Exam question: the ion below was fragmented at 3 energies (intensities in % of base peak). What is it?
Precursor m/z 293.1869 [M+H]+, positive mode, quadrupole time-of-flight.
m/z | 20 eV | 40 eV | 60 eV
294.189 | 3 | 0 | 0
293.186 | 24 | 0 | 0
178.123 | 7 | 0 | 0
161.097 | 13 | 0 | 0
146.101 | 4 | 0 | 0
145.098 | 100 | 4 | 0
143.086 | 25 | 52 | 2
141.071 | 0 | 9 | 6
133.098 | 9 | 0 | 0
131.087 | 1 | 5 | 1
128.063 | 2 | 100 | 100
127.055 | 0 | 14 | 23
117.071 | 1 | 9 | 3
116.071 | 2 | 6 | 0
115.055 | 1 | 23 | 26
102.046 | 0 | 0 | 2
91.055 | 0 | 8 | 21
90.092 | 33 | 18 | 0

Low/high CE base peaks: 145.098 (C6H13N2O2+) / 128.063 (C10H8+).
fragments: 161.097 C11H13O+; 145.098 C6H13N2O2+; 143.086 C11H11+; 128.063 C10H8+; 127.055 C10H7+; 115.055 C9H7+; 91.055 C7H7+; 90.092 C4H12NO+
formula: C16H24N2O3
smiles: CCC(CO)NC(=O)NCC1CCOC1c1ccccc1
